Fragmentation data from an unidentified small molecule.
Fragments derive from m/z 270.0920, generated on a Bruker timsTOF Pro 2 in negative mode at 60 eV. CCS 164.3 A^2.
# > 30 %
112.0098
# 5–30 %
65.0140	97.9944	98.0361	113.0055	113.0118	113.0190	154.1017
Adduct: [M-H]-
What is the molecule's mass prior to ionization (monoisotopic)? 271.0991
Formula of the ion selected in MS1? C11H16N3O3S-
For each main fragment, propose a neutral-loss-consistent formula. 113.0190 C4H5N2S-, 112.0098 C4H4N2S-, 97.9944 C3H2N2S-
Calculated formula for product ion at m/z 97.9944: C3H2N2S-
What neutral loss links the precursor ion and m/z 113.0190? C7H11NO3
Candidate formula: C11H17N3O3S
RDBE: 5
Q: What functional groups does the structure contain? carboxylic acid; amide; secondary amine; thiazole
Structural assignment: CCCC(NCC(=O)Nc1nc(C)cs1)C(=O)O
